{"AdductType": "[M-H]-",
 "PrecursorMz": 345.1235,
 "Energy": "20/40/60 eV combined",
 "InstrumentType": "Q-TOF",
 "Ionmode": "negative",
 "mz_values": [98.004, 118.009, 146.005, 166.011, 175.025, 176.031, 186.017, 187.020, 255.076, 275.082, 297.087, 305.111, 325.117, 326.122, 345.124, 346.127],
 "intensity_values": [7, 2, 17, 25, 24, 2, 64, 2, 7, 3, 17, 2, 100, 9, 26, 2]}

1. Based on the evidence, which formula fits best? C16H18F4N2O2
2. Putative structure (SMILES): CC(C)C(=O)N1CCCC1C(=O)Nc1cc(C(F)(F)F)ccc1F
3. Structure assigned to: N-[2-fluoro-5-(trifluoromethyl)phenyl]-1-(2-methylpropanoyl)pyrrolidine-2-carboxamide
